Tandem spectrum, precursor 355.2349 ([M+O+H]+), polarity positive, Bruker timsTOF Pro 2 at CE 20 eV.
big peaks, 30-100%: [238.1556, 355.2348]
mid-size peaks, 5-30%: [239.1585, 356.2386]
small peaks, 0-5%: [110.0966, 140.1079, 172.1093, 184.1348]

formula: C17H30N4O3
rdbe: 5
name: 4-(2-{[(1R,2S)-2-(3-methoxypyrrolidin-1-yl)cyclopentyl](methyl)amino}acetyl)piperazin-2-one
smiles: COC1CCN(C2CCCC2N(C)CC(=O)N2CCNC(=O)C2)C1
